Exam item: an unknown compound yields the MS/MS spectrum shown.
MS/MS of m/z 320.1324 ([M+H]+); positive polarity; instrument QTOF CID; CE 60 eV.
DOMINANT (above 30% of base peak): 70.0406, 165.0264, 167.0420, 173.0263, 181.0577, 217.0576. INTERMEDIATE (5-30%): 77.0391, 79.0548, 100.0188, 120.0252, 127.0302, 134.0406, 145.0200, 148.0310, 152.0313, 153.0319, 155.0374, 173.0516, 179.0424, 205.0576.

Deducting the [M+H]+ adduct from the precursor gives 320.1324 - 1.0073 = 319.1251 Da.
Q: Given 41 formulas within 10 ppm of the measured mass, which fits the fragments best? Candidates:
C15H15F2N5O +2.1 ppm, 100%
C8H23FN5O3PS +2.5 ppm, 74%
C10H18FN7O2S +7.7 ppm, 83%
Scoring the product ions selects C15H15F2N5O (mass error +2.1 ppm, RDBE 10).
Breaking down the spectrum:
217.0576 C12H7F2N2+, loss of C3H9N3O
205.0576 C11H7F2N2+, loss of C4H9N3O
181.0577 C9H7F2N2+, loss of C6H9N3O
167.0420 C8H5F2N2+, loss of C7H11N3O
165.0264 C8H3F2N2+, loss of C7H13N3O
152.0313 C8H4F2N+, loss of C7H12N4O
145.0200 C8H2FN2+, loss of C7H14FN3O
77.0391 C6H5+, loss of C9H11F2N5O; phenyl
70.0406 C2H4N3+, loss of C13H12F2N2O
Portions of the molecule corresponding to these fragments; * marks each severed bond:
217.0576 *C1(*)CCCN(c2c(F)cc(C#N)cc2F)C1
205.0576 *CCCN(C*)c1c(F)cc(C#N)cc1F
70.0406 *n1ccnn1
Top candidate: 3,5-difluoro-4-{3-hydroxy-3-[(1H-1,2,3-triazol-1-yl)methyl]piperidin-1-yl}benzonitrile, C15H15F2N5O, SMILES N#Cc1cc(F)c(N2CCCC(O)(Cn3ccnn3)C2)c(F)c1
